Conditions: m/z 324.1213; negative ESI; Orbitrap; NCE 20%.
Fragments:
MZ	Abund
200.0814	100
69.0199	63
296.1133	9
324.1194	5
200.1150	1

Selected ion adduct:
[M-H]-
What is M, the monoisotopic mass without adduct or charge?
325.1287
Possible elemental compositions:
C15H15N7O2 (-0.4 ppm), C12H24NO7P (-1.4 ppm), C14H25ClFNO2S (+2.2 ppm), C20H20FNS (-4.5 ppm); 25 CHNOPSFCl formulas within 5 ppm
What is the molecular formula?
C15H15N7O2
PRECURSOR_FORMULA:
C15H14N7O2-
How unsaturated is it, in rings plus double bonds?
12
Tentative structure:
Cn1ccnc1C(=O)c1ccc(NC(=O)CCn2cnnn2)cc1
